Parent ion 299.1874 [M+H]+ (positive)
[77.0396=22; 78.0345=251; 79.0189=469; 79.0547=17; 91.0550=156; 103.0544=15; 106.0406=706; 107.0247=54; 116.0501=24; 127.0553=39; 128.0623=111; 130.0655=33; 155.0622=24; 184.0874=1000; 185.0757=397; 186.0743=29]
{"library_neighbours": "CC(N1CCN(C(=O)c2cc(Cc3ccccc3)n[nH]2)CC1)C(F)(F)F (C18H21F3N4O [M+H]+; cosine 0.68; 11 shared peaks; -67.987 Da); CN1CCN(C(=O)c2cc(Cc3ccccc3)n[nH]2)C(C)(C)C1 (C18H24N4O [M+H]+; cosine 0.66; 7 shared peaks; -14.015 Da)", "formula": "C17H22N4O", "precursor_ion": "C17H23N4O+", "fragments": "184.0874 C11H10N3+; 107.0247 C5H3N2O+; 106.0406 C5H4N3+; 91.0550 C7H7+; 79.0189 C5H3O+; 78.0345 C5H4N+", "smiles": "CC1(C)CN(C(=O)c2cc(Cc3ccccc3)n[nH]2)CCN1", "instrument": "Bruker timsTOF Pro 2", "collision_energy": "60 eV", "ccs": "179.6"}
